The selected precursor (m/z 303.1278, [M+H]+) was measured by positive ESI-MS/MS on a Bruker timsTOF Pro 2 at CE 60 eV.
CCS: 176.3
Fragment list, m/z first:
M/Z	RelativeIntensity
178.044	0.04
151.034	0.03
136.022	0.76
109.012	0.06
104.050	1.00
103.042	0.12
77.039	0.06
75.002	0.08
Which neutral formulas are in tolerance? C15H18N4OS (+1.3 ppm), C12H19FN4O2S (-2.5 ppm), C12H25ClFO3P (-2.9 ppm), C13H25Cl2FO2 (-3.4 ppm), C14H22O5S (+5.7 ppm); 40 CHNOPSFCl formulas within 10 ppm. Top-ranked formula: C15H18N4OS. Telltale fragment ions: 77.039 = phenyl. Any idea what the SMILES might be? O=C(Nc1nc(-c2ccccc2)ns1)NC1CCCCC1.
